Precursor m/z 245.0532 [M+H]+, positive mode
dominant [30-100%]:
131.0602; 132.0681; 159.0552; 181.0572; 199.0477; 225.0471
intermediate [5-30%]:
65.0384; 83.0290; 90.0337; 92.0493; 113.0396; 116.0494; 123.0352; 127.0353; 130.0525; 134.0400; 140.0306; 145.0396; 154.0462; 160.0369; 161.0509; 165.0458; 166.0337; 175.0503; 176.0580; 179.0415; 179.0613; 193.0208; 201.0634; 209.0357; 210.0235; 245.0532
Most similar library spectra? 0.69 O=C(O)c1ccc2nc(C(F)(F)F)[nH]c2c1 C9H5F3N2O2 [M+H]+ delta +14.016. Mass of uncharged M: 244.0460. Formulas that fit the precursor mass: C10H7F3N2O2 (-0.2 ppm), C8H4N8O2 (+0.8 ppm), C11H11F2O2P (-2.3 ppm), C13H9FN2S (-4.6 ppm); 17 CHNOPSFCl formulas within 5 ppm. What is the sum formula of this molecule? C10H7F3N2O2. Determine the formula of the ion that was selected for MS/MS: C10H8F3N2O2+. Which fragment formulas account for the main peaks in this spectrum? 225.0471 C10H7F2N2O2+; 199.0477 C9H6F3N2+; 181.0572 C9H7F2N2+; 159.0552 C9H7N2O+; 132.0681 C8H8N2+. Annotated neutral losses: FH (hydrogen fluoride) to 225.0471, CH2O2 (formic acid (or H2O + CO)) to 199.0477. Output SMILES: Cn1c(C(F)(F)F)nc2cc(C(=O)O)ccc21. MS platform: Orbitrap ID-X. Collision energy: NCE 60%.
